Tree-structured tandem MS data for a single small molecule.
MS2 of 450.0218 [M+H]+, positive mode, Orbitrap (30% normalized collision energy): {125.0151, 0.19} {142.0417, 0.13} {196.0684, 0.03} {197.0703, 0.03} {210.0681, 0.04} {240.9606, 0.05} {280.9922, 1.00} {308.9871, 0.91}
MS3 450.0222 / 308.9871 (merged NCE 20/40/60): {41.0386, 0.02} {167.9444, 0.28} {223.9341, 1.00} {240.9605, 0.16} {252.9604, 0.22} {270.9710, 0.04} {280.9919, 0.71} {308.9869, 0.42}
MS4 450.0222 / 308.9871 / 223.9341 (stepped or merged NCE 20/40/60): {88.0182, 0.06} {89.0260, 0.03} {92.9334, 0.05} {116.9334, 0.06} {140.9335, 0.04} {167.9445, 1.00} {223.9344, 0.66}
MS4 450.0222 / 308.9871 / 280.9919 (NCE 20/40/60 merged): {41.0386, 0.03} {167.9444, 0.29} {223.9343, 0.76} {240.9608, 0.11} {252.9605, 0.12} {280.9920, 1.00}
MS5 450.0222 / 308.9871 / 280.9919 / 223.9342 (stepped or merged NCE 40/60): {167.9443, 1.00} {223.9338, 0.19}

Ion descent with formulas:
C19H18BrClN3O3+, minus C7H8ClN gives C12H10BrN2O3+, minus C4H7NO gives C8H3BrNO2+
C19H18BrClN3O3+, minus C7H8ClN gives C12H10BrN2O3+, minus CO gives C11H10BrN2O2+, minus C3H7N gives C8H3BrNO2+
Formula	C19H17BrClN3O3
Smiles	O=C(CCCn1c(=O)[nH]c2ccc(Br)cc2c1=O)NCc1cccc(Cl)c1
